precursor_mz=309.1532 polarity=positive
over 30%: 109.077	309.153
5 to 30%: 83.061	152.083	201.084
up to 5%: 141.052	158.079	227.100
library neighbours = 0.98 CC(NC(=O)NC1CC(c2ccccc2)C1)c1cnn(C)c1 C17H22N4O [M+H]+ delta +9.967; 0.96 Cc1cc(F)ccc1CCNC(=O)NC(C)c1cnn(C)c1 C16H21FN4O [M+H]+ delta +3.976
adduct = [M+H]+
formula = C15H18F2N4O
precursor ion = C15H19F2N4O+
groups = urea; benzene ring; pyrazole; aryl fluoride
smiles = CC(NC(=O)NCCc1ccc(F)cc1F)c1cnn(C)c1
instrument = Bruker timsTOF Pro 2
collision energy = 20 eV
ccs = 163.7
